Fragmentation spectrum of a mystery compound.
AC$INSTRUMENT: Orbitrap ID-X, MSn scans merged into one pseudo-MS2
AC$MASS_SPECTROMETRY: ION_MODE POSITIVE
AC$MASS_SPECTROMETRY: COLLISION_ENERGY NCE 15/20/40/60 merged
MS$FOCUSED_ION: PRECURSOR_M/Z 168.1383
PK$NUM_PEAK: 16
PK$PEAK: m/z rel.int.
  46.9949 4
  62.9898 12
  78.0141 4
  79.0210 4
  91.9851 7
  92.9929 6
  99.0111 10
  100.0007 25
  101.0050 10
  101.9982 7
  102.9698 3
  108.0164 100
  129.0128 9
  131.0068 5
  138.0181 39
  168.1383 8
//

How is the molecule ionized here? [M+H-H2O]+. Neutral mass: 185.1416. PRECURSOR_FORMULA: C10H18NO+. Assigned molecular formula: C10H19NO2. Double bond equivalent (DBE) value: 2. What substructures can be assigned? carboxylic acid; tertiary amine; piperidine. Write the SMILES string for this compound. CC(C)CN1CCC(C(=O)O)CC1.
